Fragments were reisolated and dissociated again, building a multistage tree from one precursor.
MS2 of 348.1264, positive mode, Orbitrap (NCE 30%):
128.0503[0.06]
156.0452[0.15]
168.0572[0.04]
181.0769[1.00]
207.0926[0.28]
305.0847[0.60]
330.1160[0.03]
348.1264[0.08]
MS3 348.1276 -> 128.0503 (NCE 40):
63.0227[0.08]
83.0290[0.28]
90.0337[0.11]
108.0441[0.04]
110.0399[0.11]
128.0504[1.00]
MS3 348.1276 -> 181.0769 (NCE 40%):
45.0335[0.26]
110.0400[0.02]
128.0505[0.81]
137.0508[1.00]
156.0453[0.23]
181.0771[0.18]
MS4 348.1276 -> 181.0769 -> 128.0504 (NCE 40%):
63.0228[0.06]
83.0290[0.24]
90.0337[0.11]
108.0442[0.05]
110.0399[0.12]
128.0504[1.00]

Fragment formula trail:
C18H20ClFN3O+ -(C9H10ClN)-> C9H10FN2O+
ADDUCT: [M+H]+
FORMULA: C18H19ClFN3O
SMILES: Cc1cc(C(=O)N2CCN(c3cc(Cl)ccc3C)CC2)ncc1F
